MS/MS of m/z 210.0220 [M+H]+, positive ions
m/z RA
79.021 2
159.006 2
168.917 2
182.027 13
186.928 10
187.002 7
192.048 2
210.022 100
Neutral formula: C9H7NO3S
Rings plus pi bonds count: 7
MS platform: Orbitrap ID-X
Which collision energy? NCE 20
